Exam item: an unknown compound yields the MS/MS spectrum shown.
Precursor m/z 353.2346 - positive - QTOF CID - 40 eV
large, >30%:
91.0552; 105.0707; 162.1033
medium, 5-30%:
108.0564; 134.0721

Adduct [M+H]+ -> M = 353.2346 - 1.0073 = 352.2273 Da
Tolerance 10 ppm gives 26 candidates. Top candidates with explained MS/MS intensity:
C18H29FN4O2 -0.4 ppm, 100%
C21H28N4O +2.9 ppm, 100%
C20H32O5 +6.7 ppm, 100%
C14H25FN10 +7.3 ppm, 100%
Candidates C21H28N4O and C20H32O5 explain the spectrum equally; C21H28N4O is correct (+2.9 ppm, RDBE 10).
Observed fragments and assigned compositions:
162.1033 C9H12N3+, loss of C12H17NO
134.0721 C7H8N3+, loss of C14H21NO
108.0564 C5H6N3+, loss of C16H23NO
105.0707 C8H9+, loss of C13H20N4O
91.0552 C7H7+, loss of C14H22N4O; benzyl/tropylium
Answer: 2-benzyl-3-methyl-N-[1-(pyrimidin-2-yl)piperidin-4-yl]butanamide; C21H28N4O; CC(C)C(Cc1ccccc1)C(=O)NC1CCN(c2ncccn2)CC1
